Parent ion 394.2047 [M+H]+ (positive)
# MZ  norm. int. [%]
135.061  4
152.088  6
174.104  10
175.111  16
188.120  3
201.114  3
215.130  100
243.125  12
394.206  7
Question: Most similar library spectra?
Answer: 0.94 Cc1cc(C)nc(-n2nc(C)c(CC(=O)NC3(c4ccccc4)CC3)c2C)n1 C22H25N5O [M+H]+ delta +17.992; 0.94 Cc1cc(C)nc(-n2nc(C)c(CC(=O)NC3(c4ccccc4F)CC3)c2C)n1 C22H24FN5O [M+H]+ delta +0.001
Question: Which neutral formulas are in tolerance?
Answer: C24H28ClN3 (+0.6 ppm), C16H32ClN5O2S (+2.3 ppm), C22H24FN5O (+2.4 ppm), C23H33Cl2N (-4.0 ppm); 63 CHNOPSFCl formulas within 10 ppm
Question: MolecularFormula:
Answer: C22H24FN5O
Question: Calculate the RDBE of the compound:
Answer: 13
Question: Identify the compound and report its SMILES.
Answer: Cc1cc(C)nc(-n2nc(C)c(CC(=O)NC3(c4cccc(F)c4)CC3)c2C)n1
Question: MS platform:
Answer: Bruker timsTOF Pro 2
Question: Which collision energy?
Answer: 40 eV
Question: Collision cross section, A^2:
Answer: 199.8
